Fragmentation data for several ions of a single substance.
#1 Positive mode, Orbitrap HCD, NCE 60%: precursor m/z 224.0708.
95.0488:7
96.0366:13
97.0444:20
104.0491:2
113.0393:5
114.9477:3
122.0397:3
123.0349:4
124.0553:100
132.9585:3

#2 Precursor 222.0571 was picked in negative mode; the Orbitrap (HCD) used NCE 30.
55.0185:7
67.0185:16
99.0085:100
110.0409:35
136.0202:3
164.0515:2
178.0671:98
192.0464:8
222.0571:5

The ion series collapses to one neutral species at 223.0635 from 224.0708 as [M+H]+, 223.0644 from 222.0571 as [M-H]-.
{"formula": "C11H10FNO3", "fragments": "from the [M-H]- precursor, 192.0464 C10H7FNO2-, 178.0671 C10H9FNO-, 110.0409 C6H5FN-, 99.0085 C4H3O3-, 67.0185 C4H3O-", "name": "1-(3-fluorophenyl)-5-oxopyrrolidine-3-carboxylic acid", "smiles": "O=C(O)C1CC(=O)N(c2cccc(F)c2)C1"}
